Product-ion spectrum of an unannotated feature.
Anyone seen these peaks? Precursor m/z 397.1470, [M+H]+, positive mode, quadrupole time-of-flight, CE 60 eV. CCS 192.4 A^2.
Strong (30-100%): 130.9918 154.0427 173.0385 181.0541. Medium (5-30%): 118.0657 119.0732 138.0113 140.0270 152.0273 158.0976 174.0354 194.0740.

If [M+H]+ is correct, the neutral compound is 397.1470 - 1.0073 = 396.1397 Da.
Elemental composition C18H25ClN4O2S (+2.6 ppm, RDBE 8), picked from 151 formulas within 10 ppm.
Here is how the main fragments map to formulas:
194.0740 C9H12N3S+, loss of C9H14ClNO2
181.0541 C7H9N4S+, loss of C11H17ClO2
158.0976 C11H12N+, loss of C7H14ClN3O2S
154.0427 C6H8N3S+, loss of C12H18ClNO2
152.0273 C6H6N3S+, loss of C12H20ClNO2
140.0270 C5H6N3S+, loss of C13H20ClNO2
130.9918 C3H3N2O2S+, loss of C15H23ClN2
119.0732 C8H9N+, loss of C10H17ClN3O2S
118.0657 C8H8N+, loss of C10H18ClN3O2S
Substructure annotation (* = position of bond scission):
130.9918 *n1cnc(S(*)(=O)=O)c1
The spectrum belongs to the C18H25ClN4O2S compound CC(C)n1cnc(S(=O)(=O)N2CCN(c3ccc(Cl)cc3)CC2(C)C)c1.
